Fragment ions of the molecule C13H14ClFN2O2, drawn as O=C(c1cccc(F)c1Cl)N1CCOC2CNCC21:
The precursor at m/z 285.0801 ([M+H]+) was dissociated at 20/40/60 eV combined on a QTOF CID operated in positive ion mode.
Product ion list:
masses = [68.050, 74.015, 108.985, 112.076, 128.991, 156.987, 200.028, 285.081]
heights = [2, 3, 11, 3, 52, 100, 2, 74]
ion = ["C4H6N+", "C6H2+", "", "C6H10NO+", "C6H3ClF+", "C7H3ClFO+", "C9H8ClFNO+", "C13H15ClFN2O2+"]
